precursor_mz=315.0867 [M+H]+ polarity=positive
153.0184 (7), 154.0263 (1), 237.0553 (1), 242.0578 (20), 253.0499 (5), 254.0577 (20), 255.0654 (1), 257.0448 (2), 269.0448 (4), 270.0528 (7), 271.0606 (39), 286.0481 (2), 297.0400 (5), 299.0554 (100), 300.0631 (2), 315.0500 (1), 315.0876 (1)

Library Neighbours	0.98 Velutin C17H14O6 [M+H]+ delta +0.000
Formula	C17H14O6
Class	Flavonoids / O-methylated flavonoids
Np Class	Shikimates and Phenylpropanoids > Flavonoids > Flavones
Smiles	COc1ccc(-c2cc(=O)c3c(O)cc(O)cc3o2)cc1OC
Name	4'-METHYLCHRYSOERIOL
Instrument	Orbitrap ID-X
Collision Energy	60% (normalized)
